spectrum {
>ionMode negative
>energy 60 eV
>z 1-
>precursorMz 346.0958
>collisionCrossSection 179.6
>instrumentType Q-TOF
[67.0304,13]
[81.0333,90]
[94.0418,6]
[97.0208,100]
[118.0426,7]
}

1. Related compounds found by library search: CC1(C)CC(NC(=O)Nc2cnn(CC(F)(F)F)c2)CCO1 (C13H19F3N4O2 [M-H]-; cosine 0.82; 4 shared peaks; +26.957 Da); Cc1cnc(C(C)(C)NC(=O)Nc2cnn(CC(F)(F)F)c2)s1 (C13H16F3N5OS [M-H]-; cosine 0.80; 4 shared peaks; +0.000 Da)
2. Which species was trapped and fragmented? [M-H]-
3. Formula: C13H16F3N5OS
4. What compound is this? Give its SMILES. O=C(Nc1cnn(CC(F)(F)F)c1)NC(C)(CC)c1nccs1
